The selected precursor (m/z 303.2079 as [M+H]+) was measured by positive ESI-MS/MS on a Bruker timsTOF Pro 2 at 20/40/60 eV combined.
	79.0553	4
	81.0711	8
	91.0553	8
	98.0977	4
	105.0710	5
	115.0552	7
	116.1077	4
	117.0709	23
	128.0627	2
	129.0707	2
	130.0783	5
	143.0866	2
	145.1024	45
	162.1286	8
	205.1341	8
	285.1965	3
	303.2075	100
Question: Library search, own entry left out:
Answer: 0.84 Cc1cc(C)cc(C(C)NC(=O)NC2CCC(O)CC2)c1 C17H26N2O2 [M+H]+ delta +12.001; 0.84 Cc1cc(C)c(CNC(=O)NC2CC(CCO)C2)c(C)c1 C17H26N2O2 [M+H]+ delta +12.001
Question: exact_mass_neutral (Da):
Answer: 302.1994
Question: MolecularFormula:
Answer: C18H26N2O2
Question: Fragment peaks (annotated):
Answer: 205.1341 C12H17N2O+, 162.1286 C11H16N+, 145.1024 C11H13+, 117.0709 C9H9+, 81.0711 C6H9+
Question: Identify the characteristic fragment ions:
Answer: 91.0553 = benzyl/tropylium
Question: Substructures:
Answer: alcohol; urea; benzene ring
Question: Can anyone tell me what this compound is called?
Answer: 3-[2-(2,3-dihydro-1H-inden-2-yl)ethyl]-1-[(1r,4r)-4-hydroxycyclohexyl]urea
Question: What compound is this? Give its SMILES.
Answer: O=C(NCCC1Cc2ccccc2C1)NC1CCC(O)CC1
